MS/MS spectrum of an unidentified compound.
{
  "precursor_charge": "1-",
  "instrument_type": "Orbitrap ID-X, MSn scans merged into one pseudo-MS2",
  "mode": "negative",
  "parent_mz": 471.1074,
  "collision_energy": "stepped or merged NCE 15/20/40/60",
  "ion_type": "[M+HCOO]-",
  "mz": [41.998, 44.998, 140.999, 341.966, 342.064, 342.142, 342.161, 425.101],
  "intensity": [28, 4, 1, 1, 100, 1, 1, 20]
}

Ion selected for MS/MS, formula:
C22H20ClN4O6-
Annotated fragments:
425.101 C21H18ClN4O4-, 342.064 C17H13ClN3O3-, 41.998 CNO-
What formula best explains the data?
C21H19ClN4O4
Number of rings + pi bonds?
14
Q: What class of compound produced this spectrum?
Quinolines and derivatives / Quinoline carboxamides
Which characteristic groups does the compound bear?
amide; methoxy; urea; benzene ring; pyridine; aryl chloride
Proposed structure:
c1cc(Oc2ccnc3cc(OC)c(C(N)=O)cc23)cc(Cl)c1NC(=O)NC1CC1
Structure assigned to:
Lenvatinib
